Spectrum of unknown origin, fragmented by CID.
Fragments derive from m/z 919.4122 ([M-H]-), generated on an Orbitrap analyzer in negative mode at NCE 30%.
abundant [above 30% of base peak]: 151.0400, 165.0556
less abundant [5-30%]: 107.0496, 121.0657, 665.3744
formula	C50H64O16
smiles	C1=CCCCCC2C=CC3C(OC4CC(O)C(OC5CC(OC(=O)c6c(C)cccc6OC)C(O)C(C)O5)C(C)O4)CCCC3C2(C)C(=O)OC2=C(O)C3(CC(C)C(C(=O)O)=CC13)OC2=O
name	Deschlorothricin
